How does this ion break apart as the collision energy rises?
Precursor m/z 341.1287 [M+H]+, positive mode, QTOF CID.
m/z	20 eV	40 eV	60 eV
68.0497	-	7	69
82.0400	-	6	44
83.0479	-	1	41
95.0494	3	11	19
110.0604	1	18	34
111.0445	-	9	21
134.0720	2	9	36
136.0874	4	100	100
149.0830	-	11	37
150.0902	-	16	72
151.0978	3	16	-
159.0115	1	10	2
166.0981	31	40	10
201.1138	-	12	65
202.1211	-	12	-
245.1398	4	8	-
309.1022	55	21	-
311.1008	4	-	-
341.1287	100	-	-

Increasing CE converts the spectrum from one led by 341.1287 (C14H21N4O4S+) to one led by 136.0874 (C7H10N3+).
Formula: C14H20N4O4S
Smiles: COCc1nc2n(n1)CCCC2NS(=O)(=O)c1cc(C)oc1C
Name: N-[2-(methoxymethyl)-5H,6H,7H,8H-[1,2,4]triazolo[1,5-a]pyridin-8-yl]-2,5-dimethylfuran-3-sulfonamide
